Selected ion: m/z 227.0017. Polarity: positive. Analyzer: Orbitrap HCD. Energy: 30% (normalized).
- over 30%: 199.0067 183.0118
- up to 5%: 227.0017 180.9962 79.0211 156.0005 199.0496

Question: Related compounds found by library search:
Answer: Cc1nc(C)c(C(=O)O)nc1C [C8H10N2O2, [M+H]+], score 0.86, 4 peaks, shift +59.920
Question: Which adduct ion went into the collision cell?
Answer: [M+H]+
Question: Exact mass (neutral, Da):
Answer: 225.9945
Question: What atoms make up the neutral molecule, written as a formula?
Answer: C9H4ClFN2O2
Question: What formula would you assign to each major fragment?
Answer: 199.0067 C8H5ClFN2O+; 183.0118 C8H5ClFN2+
Question: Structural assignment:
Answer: O=C(O)c1ncc2cc(Cl)c(F)cc2n1
